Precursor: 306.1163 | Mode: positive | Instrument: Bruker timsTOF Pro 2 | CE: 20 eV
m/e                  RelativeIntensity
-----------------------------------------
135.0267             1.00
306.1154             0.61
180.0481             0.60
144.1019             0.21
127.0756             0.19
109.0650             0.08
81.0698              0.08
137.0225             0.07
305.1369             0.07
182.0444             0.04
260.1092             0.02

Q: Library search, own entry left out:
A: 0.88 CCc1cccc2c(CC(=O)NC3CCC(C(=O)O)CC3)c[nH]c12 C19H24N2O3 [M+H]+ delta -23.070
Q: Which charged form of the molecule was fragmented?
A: [M+H]+
Q: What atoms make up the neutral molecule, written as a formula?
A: C16H19NO3S
Q: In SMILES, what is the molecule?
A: O=C(O)C1CCC(NC(=O)C2CSc3ccccc32)CC1
Q: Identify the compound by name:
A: 4-(2,3-dihydro-1-benzothiophene-3-amido)cyclohexane-1-carboxylic acid
